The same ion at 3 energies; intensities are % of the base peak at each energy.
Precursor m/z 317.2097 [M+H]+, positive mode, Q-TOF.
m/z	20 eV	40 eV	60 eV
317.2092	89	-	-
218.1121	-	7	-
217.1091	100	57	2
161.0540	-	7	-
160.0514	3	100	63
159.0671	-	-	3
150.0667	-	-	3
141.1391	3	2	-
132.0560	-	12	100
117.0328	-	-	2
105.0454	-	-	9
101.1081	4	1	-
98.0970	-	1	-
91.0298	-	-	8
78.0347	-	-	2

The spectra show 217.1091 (C11H13N4O+) as the strongest signal at low energy, with 132.0560 (C7H6N3+) taking its place at high energy.
What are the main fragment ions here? 217.1091 C11H13N4O+, 160.0514 C8H6N3O+, 132.0560 C7H6N3+
Suggest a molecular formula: C16H24N6O
Which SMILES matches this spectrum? CC(CN1CCN(C)CC1)NC(=O)c1cnc2c(c1)ncn2C
